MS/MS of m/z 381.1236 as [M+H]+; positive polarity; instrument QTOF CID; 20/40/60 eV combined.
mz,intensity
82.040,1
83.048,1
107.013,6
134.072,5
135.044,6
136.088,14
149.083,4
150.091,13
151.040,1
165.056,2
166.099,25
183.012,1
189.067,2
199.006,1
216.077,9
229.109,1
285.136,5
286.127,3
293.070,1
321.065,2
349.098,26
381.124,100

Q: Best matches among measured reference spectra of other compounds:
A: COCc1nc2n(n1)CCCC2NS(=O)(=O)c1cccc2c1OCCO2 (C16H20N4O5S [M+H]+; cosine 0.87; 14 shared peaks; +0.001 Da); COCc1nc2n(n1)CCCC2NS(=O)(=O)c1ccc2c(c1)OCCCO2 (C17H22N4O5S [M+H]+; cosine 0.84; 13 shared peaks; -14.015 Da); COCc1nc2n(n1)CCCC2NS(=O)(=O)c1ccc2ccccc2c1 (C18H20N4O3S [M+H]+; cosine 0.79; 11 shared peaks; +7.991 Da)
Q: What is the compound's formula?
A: C16H20N4O5S
Q: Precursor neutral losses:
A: CH4O (methanol) to 349.098
Q: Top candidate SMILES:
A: COCc1nc2n(n1)CCCC2NS(=O)(=O)c1ccc2c(c1)OCCO2
